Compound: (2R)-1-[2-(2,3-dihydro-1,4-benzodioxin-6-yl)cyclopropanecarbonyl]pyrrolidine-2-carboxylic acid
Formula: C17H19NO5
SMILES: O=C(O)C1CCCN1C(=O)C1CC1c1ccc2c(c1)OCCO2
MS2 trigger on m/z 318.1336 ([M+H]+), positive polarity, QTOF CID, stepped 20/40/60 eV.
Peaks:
```text
77.039 3
91.054 5
103.055 15
116.071 4
119.049 11
131.050 29
147.045 6
159.045 5
160.052 7
175.077 34
185.061 19
203.071 100
318.134 6
```
CCS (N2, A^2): 177.7
